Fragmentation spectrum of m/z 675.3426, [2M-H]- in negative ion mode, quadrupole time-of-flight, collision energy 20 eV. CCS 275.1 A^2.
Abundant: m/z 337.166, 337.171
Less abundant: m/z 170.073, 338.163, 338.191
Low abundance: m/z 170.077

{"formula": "C19H22N4O2", "precursor_ion": "C38H43N8O4-", "fragments": "337.166 C19H21N4O2-; 170.073 C10H8N3-", "rdbe": "11", "groups": "urea, benzene ring, pyrimidine", "smiles": "O=C(Nc1cnc(-c2ccccc2)nc1)NC1CCOC(C2CC2)C1"}
